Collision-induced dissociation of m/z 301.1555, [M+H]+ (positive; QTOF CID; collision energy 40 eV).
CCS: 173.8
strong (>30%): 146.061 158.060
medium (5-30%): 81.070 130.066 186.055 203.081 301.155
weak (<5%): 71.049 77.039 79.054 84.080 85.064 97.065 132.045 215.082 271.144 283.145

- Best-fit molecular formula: C17H20N2O3
- In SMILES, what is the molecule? c12ccccc1c(=O)ccn2CC(=O)NCCC1CCCO1
